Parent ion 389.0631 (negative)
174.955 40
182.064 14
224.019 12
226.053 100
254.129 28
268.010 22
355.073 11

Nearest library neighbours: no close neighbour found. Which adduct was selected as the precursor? [M-H]-. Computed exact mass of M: 390.0708. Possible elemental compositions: C18H18N2O4S2 (-1.1 ppm), C14H15FN2O10 (-1.8 ppm), C15H19O10P (-3.1 ppm); 105 CHNOPSFCl formulas within 5 ppm. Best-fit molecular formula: C18H18N2O4S2. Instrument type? Orbitrap ID-X. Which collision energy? NCE 20%.
